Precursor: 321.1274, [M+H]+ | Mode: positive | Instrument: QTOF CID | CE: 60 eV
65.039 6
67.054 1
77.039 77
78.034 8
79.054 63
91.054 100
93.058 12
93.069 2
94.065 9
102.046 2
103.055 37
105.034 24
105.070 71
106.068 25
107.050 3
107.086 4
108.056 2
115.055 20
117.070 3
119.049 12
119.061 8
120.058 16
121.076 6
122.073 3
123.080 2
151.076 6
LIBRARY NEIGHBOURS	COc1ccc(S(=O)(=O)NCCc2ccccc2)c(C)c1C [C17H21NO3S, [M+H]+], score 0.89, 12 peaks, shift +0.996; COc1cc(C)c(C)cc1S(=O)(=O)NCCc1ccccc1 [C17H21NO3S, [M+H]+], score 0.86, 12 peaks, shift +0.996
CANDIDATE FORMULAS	C16H20N2O3S (+2.1 ppm), C12H19F2N4O2P (-3.9 ppm), C13H19ClF2N4O (-4.4 ppm), C14H17FN6S (-5.7 ppm), C17H21O4P (+7.4 ppm); 55 CHNOPSFCl formulas within 10 ppm
FORMULA	C16H20N2O3S
GROUPS	methoxy, sulfonamide, benzene ring, pyridine
SMILES	COc1ccc(S(=O)(=O)NCCc2ccccn2)c(C)c1C
